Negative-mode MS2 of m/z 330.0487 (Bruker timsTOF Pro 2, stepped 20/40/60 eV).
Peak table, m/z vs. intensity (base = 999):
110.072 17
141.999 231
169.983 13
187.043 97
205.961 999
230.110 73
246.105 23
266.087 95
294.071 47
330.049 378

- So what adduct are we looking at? [M-H]-
- Which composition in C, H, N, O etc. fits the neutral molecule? C13H15ClFN3O2S
- Suggested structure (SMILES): C(c1nnc(CC)n1C)S(=O)(=O)Cc1ccc(F)cc1Cl
